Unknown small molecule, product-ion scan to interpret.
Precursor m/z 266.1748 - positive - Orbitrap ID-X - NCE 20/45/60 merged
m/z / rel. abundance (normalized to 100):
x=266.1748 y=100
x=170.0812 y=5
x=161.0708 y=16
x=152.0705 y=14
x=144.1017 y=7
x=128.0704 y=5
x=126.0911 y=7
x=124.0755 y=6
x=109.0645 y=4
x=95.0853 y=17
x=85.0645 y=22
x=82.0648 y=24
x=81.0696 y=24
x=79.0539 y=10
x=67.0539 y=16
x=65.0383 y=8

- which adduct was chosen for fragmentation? [M+H]+
- Which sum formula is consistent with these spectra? C15H23NO3
- Tentative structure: C1(C(=O)N2CCC(CC(=O)O)CC2)CCC=CCC1
